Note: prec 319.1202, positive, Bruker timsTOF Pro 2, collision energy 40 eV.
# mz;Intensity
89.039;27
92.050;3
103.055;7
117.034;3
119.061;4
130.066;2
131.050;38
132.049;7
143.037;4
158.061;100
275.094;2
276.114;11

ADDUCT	[M+H]+
FORMULA	C18H14N4O2
GROUPS	benzene ring, pyridine
SMILES	Cc1cccnc1-c1noc(-c2cc3ccccc3c(=O)n2C)n1
